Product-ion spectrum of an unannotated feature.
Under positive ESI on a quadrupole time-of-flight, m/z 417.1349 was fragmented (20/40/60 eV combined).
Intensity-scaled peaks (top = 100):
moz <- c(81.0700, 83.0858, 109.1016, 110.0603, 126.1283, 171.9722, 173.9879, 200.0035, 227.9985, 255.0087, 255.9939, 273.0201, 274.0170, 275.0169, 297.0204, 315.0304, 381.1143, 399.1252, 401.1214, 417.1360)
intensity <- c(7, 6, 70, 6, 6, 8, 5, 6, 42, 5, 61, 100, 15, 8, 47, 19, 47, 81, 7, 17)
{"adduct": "[M+H]+", "formula": "C19H26Cl2N2O4", "smiles": "CC(C)(C)C(O)CC(CO)NC(=O)C1CCN(c2ccc(Cl)c(Cl)c2)C1=O"}
